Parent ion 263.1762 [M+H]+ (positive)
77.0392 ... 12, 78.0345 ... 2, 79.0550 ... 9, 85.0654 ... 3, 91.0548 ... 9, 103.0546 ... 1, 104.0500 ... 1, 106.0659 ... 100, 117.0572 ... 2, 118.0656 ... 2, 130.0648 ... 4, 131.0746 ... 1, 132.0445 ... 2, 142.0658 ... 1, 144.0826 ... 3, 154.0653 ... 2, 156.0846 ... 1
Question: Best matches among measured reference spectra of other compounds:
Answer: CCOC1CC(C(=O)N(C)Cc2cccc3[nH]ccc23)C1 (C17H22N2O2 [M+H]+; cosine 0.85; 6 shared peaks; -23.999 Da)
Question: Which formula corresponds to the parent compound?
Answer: C15H22N2O2
Question: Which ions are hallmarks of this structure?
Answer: 91.0548 = benzyl/tropylium; 77.0392 = phenyl
Question: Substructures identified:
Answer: amide; secondary amine; benzene ring
Question: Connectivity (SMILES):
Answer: CCNCc1ccccc1NC(=O)C1CCOCC1
Question: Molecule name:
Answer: N-{2-[(ethylamino)methyl]phenyl}oxane-4-carboxamide
Question: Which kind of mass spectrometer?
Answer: Bruker timsTOF Pro 2
Question: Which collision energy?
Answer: 60 eV
Question: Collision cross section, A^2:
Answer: 163.9
